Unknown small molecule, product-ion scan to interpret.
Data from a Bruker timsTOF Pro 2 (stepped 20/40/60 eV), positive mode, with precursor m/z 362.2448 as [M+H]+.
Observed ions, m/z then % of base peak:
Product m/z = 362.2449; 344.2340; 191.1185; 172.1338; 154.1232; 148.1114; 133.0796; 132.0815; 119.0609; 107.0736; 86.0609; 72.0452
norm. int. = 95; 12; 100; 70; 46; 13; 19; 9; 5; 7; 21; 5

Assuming [M+H]+, what neutral mass results? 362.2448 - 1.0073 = 361.2375 Da.
Candidate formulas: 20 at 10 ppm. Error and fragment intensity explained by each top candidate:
C20H31N3O3 +2.7 ppm, 81%
C14H32N7O2P +5.6 ppm, 44%
C17H35N3O3S -6.6 ppm, 46%
C13H28FN9O2 +7.0 ppm, 44%
Most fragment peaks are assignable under C20H31N3O3, so it is kept (+2.7 ppm, RDBE 7).
Assigned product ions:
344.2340 C20H30N3O2+, loss of water (H2O)
191.1185 C11H15N2O+, loss of C9H17NO2
172.1338 C9H18NO2+, loss of C11H14N2O
154.1232 C9H16NO+, loss of C11H16N2O2
148.1114 C10H14N+, loss of C10H18N2O3
132.0815 C9H10N+, loss of C11H22N2O3
86.0609 C4H8NO+, loss of C16H24N2O2
Here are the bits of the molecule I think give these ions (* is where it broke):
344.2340 *C1CCCC1C1COCCN1C(=O)NCc1cnccc1C(C)(C)C
191.1185 *C(=O)NCc1cnccc1C(C)(C)C
172.1338 *N1CCOCC1C1CCCC1O
154.1232 *C1CCCC1C1COCCN1*
Structure: CC(C)(C)c1ccncc1CNC(=O)N1CCOCC1C1CCCC1O (C20H31N3O3).
